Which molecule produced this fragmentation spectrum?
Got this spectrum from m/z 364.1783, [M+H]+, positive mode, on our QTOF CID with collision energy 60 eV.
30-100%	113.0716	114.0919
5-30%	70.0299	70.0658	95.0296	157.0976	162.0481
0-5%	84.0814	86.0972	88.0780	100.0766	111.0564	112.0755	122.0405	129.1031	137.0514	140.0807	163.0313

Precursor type [M+H]+; M(neutral) = 364.1783 - 1.0073 = 363.1710 Da.
Candidates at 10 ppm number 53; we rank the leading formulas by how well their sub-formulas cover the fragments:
C17H22FN5O3 +1.0 ppm, 99%
C14H23F2N5O4 -2.2 ppm, 99%
C15H27FN3O4P -3.6 ppm, 99%
C11H23FN9O2P +3.8 ppm, 99%
C12H23ClFN9O +3.3 ppm, 97%
On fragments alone C17H22FN5O3 and C14H23F2N5O4 are a draw. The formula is C17H22FN5O3 (+1.0 ppm, RDBE 9).
My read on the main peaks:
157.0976 C7H13N2O2+, loss of C10H10FN3O
114.0919 C6H12NO+, loss of C11H11FN4O2
113.0716 C5H9N2O+, loss of C12H14FN3O2
70.0658 C4H8N+, loss of C13H15FN4O3
70.0299 C3H4NO+, loss of C14H19FN4O2
Verdict: CC(NC(=O)NCCN1CCOCC1)c1nc(-c2cccc(F)c2)no1 (formula C17H22FN5O3).
